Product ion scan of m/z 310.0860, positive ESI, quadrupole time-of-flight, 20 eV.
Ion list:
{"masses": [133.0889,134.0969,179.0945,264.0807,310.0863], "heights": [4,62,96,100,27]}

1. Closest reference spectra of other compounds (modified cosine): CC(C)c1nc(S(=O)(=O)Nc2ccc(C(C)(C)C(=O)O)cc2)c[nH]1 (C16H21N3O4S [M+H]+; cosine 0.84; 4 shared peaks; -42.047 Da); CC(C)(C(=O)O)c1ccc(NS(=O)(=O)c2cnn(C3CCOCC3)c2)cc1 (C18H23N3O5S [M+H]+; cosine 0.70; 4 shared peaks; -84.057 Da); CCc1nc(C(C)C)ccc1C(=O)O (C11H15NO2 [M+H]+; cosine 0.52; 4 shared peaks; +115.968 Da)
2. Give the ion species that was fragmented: [M+H]+
3. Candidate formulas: C13H15N3O4S (+1.3 ppm), C14H8FN7O (+4.2 ppm), C17H7N7 (+7.9 ppm), C10H19N3O4S2 (-9.6 ppm); 57 CHNOPSFCl formulas within 10 ppm
4. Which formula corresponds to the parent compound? C13H15N3O4S
5. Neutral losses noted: CH2O2 (formic acid (or H2O + CO)) to 264.0807
6. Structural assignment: c1(NS(=O)(=O)c2cnc[nH]2)ccc(C(C)(C)C(=O)O)cc1
